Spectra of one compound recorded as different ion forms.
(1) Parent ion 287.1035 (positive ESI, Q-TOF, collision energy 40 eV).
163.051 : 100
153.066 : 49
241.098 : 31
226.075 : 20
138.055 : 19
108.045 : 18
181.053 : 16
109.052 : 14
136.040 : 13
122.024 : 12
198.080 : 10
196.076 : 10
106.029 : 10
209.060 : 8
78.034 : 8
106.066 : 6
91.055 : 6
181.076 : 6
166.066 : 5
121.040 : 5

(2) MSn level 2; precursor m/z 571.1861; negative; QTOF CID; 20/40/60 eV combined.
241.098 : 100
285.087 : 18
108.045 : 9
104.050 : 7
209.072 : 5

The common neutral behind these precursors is 286.0962 from 287.1035 as [M+H]+; 286.0967 from 571.1861 as [2M-H]-.
FORMULA: C15H14N2O4
FRAGMENTS: from the [2M-H]- precursor, 285.087 C15H13N2O4-; 241.098 C14H13N2O2-; 209.072 C13H9N2O-; 108.045 C6H6NO-; 104.050 C7H6N-
SMILES: COc1ccc(C(=O)NC(C(=O)O)c2ccccc2)cn1
NAME: 2-[(6-methoxypyridin-3-yl)formamido]-2-phenylacetic acid
